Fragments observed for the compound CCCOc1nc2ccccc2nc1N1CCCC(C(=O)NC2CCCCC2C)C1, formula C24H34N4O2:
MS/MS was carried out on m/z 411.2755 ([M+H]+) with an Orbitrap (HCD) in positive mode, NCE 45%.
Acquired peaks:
over 30%:
163.0500, 256.1080, 298.1550
5 to 30%:
228.1131, 238.0974, 255.1239, 270.1602, 411.2751
